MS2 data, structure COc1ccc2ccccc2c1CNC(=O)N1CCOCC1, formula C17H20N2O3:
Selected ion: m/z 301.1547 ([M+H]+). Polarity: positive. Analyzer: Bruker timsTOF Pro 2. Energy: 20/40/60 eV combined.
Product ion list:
70.029; 15 "C3H4NO+" / 114.056; 100 "C5H8NO2+" / 128.063; 5 "C10H8+" / 141.071; 44 "C11H9+" / 143.083; 22 "C6H11N2O2+" / 171.081; 52 "C12H11O+"
CCS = 170.2
